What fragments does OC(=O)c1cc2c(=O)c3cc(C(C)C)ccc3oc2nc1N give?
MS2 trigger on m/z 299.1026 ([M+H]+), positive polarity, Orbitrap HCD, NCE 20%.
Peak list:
m/z 257.0560,2 [C13H9N2O4+]; 281.0924,20 [C16H13N2O3+]; 299.1029,100 [C16H15N2O4+].
